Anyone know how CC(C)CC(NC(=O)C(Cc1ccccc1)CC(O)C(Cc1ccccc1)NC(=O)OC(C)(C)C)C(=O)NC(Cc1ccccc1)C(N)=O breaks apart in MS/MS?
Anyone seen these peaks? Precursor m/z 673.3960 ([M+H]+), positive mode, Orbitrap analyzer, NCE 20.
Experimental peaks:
strong (>30%): 278.187 [C15H24N3O2+] 261.160 [C15H21N2O2+] 233.165 [C14H21N2O+] 278.154 [C19H20NO+]
medium (5-30%): 409.249 [C25H33N2O3+] 407.233 [C25H31N2O3+] 296.165 [C19H22NO2+] 165.102 [C9H13N2O+] 86.096 [C5H12N+] 555.333 [C34H43N4O3+] 435.228 [C26H31N2O4+] 573.343 [C34H45N4O4+] 453.238 [C26H33N2O5+] 120.081 [C8H10N+]
weak (<5%): 374.212 [C25H28NO2+] 346.216 [C24H28NO+] 391.238 [C25H31N2O2+] 556.318 [C34H42N3O4+] 392.222 [C25H30NO3+]
